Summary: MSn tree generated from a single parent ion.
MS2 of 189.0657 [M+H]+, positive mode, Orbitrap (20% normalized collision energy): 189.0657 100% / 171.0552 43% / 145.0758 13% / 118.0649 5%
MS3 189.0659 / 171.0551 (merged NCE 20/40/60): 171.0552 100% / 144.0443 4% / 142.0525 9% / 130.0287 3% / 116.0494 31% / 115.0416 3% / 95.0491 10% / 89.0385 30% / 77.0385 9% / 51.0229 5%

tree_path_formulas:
C10H9N2O2+, minus H2O gives C10H7N2O+
{"formula": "C10H8N2O2", "name": "1-phenyl-1H-pyrazole-5-carboxylic acid", "smiles": "O=C(O)c1ccnn1-c1ccccc1"}
